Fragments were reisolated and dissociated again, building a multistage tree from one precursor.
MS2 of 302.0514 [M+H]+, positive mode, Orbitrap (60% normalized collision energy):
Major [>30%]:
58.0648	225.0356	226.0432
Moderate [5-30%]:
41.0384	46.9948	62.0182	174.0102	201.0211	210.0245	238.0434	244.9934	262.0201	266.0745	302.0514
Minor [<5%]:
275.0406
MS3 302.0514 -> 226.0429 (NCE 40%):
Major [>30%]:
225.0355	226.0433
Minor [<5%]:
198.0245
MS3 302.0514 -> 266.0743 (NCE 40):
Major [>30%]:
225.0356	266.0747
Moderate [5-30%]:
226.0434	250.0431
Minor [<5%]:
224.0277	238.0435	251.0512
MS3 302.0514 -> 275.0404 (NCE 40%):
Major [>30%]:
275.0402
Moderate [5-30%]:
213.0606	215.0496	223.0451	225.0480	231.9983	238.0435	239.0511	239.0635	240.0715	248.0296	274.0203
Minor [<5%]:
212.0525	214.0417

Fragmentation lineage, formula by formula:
C15H13ClN3S+ -(C3H5Cl)-> C12H8N3S+
C15H13ClN3S+ -(ClH)-> C15H12N3S+
C15H13ClN3S+ -(CHN)-> C14H12ClN2S+
Q: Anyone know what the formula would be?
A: C15H12ClN3S
Q: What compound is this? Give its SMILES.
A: Clc1ccccc1-c1csc2ncnc(NC3CC3)c12
